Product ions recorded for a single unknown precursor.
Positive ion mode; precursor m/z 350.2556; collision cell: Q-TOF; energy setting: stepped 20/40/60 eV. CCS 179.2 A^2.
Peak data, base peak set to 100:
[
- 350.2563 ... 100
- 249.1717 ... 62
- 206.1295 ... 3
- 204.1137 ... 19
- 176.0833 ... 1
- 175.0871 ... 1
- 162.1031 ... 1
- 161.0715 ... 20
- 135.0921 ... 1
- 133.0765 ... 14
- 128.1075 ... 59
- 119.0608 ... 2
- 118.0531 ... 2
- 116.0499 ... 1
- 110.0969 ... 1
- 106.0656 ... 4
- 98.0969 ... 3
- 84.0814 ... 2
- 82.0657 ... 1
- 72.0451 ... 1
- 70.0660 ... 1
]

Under [M+H]+, neutral M equals 350.2556 - 1.0073 = 349.2483 Da.
For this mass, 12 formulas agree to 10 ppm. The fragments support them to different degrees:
C18H31N5O2 +1.6 ppm, 98%
C15H32FN5O3 -1.7 ppm, 34%
C18H39NOS2 +2.9 ppm, 62%
C16H36N3O3P -3.2 ppm, 34%
C15H35N5O2S -8.1 ppm, 33%
Peak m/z 161.0715 is consistent with C9H9N2O+, a subformula of C18H31N5O2 but not of C18H39NOS2.
Most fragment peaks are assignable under C18H31N5O2, so it is kept (+1.6 ppm, RDBE 6).
Fragments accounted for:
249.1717 C13H21N4O+, loss of C5H11NO
206.1295 C11H16N3O+, loss of C7H16N2O
204.1137 C11H14N3O+, loss of C7H18N2O
161.0715 C9H9N2O+, loss of C9H23N3O
133.0765 C8H9N2+, loss of C10H23N3O2
128.1075 C7H14NO+, loss of C11H18N4O
106.0656 C7H8N+, loss of C11H24N4O2
Substructure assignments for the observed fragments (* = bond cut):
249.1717 *CCN1CCCC(c2n[nH]cc2C(=O)N(C)C)C1
204.1137 *CCN1CCCC(c2n[nH]cc2C(*)=O)C1
128.1075 *CCN1CCOC(C)C1
Hence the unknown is CN(C)C(=O)c1c[nH]nc1C1CCCN(CCN2CCOC(C)C2)C1, corresponding to C18H31N5O2.
